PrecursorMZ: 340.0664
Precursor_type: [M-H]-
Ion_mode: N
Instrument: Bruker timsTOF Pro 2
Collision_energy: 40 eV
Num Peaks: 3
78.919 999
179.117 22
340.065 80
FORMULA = C14H20BrN3O2
FRAGMENTS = 78.919 Br-
DIAGNOSTIC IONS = 78.919 = bromide
GROUPS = urea, pyridine, aryl bromide, long alkyl chain
SMILES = Cn1cc(Br)c(NC(=O)N2CCCCCCC2)cc1=O
NAME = N-(5-bromo-1-methyl-2-oxo-1,2-dihydropyridin-4-yl)azocane-1-carboxamide
